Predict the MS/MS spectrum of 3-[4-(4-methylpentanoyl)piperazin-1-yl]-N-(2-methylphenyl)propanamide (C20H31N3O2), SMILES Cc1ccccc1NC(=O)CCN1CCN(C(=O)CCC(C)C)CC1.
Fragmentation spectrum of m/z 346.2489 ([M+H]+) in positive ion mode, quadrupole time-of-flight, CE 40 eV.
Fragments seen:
70.0655 <0.06> <C4H8N+>; 81.0703 <0.13> <C6H9+>; 82.0656 <0.02> <C5H8N+>
99.0924 <1.00> <C5H11N2+>; 142.1234 <0.10> <C8H16NO+>; 168.1397 <0.05> <C10H18NO+>
197.1656 <0.54> <C11H21N2O+>
Collision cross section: 198.8
